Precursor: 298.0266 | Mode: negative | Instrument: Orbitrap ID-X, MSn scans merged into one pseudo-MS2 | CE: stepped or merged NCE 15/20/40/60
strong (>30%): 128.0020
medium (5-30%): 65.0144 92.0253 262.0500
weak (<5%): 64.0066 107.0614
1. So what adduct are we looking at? [M+Cl]-
2. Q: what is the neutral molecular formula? C11H10ClN5O
3. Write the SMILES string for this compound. Cc1ccc(NC(=O)Nc2cncc(Cl)n2)cn1
